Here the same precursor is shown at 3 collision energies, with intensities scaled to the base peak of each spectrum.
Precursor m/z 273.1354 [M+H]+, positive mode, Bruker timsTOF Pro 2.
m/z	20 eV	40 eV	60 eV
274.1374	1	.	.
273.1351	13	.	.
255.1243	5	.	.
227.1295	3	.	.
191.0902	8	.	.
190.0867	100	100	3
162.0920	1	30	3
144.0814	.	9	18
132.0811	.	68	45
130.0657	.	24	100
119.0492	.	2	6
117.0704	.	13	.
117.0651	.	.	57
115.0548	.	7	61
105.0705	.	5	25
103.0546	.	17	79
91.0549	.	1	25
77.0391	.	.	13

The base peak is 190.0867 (C11H12NO2+) when the collision energy is low and 130.0657 (C9H8N+) when it is high.
fragments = 190.0867 C11H12NO2+, 162.0920 C10H12NO+, 144.0814 C10H10N+, 132.0811 C9H10N+, 130.0657 C9H8N+, 117.0704 C9H9+, 115.0548 C9H7+, 105.0705 C8H9+
formula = C14H16N4O2
smiles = Cn1ncnc1CN1Cc2ccccc2C(C(=O)O)C1
